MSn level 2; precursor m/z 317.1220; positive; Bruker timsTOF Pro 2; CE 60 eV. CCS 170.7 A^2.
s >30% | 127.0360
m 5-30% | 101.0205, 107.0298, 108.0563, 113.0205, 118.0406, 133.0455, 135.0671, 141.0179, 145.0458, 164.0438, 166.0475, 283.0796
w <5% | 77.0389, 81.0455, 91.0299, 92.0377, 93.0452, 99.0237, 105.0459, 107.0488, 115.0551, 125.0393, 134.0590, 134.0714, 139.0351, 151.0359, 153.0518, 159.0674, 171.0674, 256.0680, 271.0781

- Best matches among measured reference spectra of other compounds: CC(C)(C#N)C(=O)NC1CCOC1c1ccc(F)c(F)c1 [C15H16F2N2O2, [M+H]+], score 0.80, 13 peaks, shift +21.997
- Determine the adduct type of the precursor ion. [M+H]+
- Monoisotopic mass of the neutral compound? 316.1136
- Deduce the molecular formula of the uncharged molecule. C16H14F2N4O
- Exercise: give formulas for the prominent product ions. 283.0796 C15H9F2N4+, 166.0475 C9H6F2N+, 164.0438 C10H6F2+, 151.0359 C9H5F2+, 145.0458 C7H7F2O+, 127.0360 C7H5F2+, 125.0393 C7H6FO+, 113.0205 C6H3F2+
- Compute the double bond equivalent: 11
- SMILES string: Fc1ccc(C2OCCC2Nc2ncnc3[nH]ccc23)cc1F
